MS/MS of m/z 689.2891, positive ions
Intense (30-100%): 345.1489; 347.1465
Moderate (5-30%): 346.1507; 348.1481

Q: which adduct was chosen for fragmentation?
[2M+H]+
Q: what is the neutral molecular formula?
C18H21ClN4O
Instrument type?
Bruker timsTOF Pro 2
CE:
20 eV
CCS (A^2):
252.9
